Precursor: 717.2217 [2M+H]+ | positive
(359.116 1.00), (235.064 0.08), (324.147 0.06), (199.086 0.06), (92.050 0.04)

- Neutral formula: C19H19ClN2O3
- Structure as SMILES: O=C(Nc1ccc(OCc2cccnc2)c(Cl)c1)C1CC2CCC1O2
- Instrument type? Bruker timsTOF Pro 2
- Collision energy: 40 eV
- CCS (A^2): 246.8
